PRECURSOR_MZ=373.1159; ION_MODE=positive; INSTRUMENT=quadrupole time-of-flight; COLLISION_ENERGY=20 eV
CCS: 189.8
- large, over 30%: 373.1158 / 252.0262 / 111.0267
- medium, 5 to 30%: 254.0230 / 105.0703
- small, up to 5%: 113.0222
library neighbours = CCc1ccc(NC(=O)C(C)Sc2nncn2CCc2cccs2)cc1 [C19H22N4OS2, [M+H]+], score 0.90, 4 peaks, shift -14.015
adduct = [M+H]+
formula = C18H20N4OS2
precursor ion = C18H21N4OS2+
smiles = c1csc(CCn2cnnc2SCC(=O)NCc2ccccc2C)c1
name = N-[(2-methylphenyl)methyl]-2-({4-[2-(thiophen-2-yl)ethyl]-4H-1,2,4-triazol-3-yl}sulfanyl)acetamide
